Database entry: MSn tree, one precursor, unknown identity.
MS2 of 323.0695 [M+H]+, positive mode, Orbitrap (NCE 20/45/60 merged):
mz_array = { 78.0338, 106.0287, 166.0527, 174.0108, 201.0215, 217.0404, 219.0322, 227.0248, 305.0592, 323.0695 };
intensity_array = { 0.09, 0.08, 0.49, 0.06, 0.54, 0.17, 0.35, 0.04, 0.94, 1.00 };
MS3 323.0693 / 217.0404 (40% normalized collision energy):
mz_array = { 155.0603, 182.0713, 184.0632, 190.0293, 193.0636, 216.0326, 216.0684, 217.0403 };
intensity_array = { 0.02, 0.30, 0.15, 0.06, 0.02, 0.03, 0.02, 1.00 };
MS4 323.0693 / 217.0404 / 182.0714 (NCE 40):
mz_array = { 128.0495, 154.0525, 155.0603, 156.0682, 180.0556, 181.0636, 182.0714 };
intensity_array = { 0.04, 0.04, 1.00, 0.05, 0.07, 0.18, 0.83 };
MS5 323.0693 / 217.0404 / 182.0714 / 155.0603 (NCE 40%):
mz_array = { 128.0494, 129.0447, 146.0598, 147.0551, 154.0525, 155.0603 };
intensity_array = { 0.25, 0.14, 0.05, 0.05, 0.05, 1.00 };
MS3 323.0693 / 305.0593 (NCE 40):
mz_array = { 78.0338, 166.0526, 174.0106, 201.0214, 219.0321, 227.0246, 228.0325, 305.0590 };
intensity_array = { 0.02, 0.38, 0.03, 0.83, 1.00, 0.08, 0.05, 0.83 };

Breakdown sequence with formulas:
C17H12ClN4O+, minus H2O gives C17H10ClN4+
1. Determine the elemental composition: C17H11ClN4O
2. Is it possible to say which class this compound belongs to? Organoheterocyclic compounds > Indoles and derivatives > Pyridoindoles
3. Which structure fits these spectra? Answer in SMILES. c12ccncc1[nH]c1c(NC(=O)c3cccnc3)cc(Cl)cc12
